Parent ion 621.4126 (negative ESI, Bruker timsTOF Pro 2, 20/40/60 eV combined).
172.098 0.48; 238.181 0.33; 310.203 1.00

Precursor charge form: [2M-H]-. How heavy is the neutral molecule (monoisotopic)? 311.2097. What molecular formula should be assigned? C17H29NO4. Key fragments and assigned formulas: 310.203 C17H28NO4-, 238.181 C14H24NO2-, 172.098 C8H14NO3-. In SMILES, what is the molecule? CC1CCCC(CC(=O)N(CCC(=O)O)C2CCOCC2)C1.
